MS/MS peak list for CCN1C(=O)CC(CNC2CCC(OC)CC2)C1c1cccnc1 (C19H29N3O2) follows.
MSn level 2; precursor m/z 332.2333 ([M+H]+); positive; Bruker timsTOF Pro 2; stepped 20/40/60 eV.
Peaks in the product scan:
1) 332.2340 100% <C19H30N3O2+>
2) 81.0699 37% <C6H9+>
3) 191.1185 29% <C11H15N2O+>
4) 300.2077 25% <C18H26N3O+>
5) 220.1452 21% <C12H18N3O+>
6) 118.0656 19% <C8H8N+>
7) 146.0607 19% <C9H8NO+>
8) 79.0543 14% <C6H7+>
Collision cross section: 180.5
